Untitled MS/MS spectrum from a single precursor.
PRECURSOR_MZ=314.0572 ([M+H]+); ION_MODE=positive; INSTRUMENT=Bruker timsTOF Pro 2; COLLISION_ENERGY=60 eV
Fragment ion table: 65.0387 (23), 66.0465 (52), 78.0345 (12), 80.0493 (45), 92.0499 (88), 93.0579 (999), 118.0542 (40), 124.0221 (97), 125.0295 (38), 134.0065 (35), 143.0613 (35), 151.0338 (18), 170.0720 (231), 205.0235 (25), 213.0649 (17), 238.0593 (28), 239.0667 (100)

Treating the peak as [M+H]+ leaves a neutral of 314.0572 - 1.0073 = 313.0499 Da.
Mass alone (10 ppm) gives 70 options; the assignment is C13H10F3N3OS, error +0.8 ppm, RDBE 9.
Breaking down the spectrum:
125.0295 C6H7NS+, loss of C7H4F3N2O
124.0221 C6H6NS+, loss of C7H5F3N2O
92.0499 C6H6N+, loss of C7H5F3N2OS
Which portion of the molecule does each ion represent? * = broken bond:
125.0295 *Nc1ccc(S*)cc1
124.0221 *Nc1ccc(S*)cc1
92.0499 *Nc1ccc(*)cc1
It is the C13H10F3N3OS compound drawn as CC(=O)Nc1ccc(Sc2nccc(C(F)(F)F)n2)cc1.
